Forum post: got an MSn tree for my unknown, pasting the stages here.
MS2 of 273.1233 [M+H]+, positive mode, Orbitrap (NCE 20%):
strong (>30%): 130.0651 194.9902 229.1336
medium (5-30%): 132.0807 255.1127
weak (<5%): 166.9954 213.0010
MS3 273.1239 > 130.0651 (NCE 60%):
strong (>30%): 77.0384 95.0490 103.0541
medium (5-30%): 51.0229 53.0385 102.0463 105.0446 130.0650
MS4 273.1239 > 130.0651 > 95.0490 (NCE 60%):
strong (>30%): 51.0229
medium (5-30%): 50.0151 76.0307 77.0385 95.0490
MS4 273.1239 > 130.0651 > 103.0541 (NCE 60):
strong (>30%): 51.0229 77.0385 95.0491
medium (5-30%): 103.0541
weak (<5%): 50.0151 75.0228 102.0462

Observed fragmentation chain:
C15H17N2O3+ -(C6H9NO3)-> C9H8N+ -(CHN)-> C8H7+
- Top-ranked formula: C15H16N2O3
- Compound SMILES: N1(C(=O)Cn2cc(C(=O)O)c3ccccc32)CCCC1
